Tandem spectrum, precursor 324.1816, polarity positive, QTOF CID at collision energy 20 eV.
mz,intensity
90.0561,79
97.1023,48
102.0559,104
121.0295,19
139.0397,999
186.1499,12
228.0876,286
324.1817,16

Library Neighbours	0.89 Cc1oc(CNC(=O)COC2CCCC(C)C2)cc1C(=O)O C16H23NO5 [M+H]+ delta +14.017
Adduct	[M+H]+
Formula	C17H25NO5
Precursor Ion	C17H26NO5+
Fragments	228.0876 C10H14NO5+; 139.0397 C7H7O3+; 102.0559 C4H8NO2+; 97.1023 C7H13+; 90.0561 C3H8NO2+
Name	2-methyl-5-({N-methyl-2-[(3-methylcyclohexyl)oxy]acetamido}methyl)furan-3-carboxylic acid
Smiles	Cc1oc(CN(C)C(=O)COC2CCCC(C)C2)cc1C(=O)O
